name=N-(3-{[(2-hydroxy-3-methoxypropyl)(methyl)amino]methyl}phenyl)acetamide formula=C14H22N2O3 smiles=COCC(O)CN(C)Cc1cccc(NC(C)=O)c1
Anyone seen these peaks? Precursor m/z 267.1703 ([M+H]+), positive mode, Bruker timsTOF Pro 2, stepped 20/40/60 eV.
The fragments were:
77.0388   0.22
79.0545   0.20
106.0656   0.97
107.0495   0.06
118.0870   0.03
120.1019   0.02
148.0764   1.00
191.1186   0.14
217.1339   0.04
235.1452   0.05
249.1598   0.05
267.1710   0.51
